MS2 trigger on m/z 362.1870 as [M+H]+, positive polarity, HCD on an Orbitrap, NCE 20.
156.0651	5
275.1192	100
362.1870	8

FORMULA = C19H24FN3O3
PRECURSOR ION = C19H25FN3O3+
FRAGMENTS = 275.1192 C15H16FN2O2+
NEUTRAL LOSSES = C4H9NO (morpholine) to 275.1192
GROUPS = amide; tertiary amine; benzene ring; morpholine; aryl fluoride
SMILES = CCCc1nc(C(=O)NCC(c2ccc(F)cc2)N2CCOCC2)co1
